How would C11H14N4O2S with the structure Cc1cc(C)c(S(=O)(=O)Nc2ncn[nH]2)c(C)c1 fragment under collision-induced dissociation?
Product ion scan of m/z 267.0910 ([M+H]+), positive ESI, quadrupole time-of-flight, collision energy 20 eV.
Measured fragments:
{119.0862;100[C9H11+] 146.9981;14[C2H3N4O2S+] 200.1065;10 201.1136;9 203.1298;10 267.0914;81[C11H15N4O2S+]}
CCS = 160.7
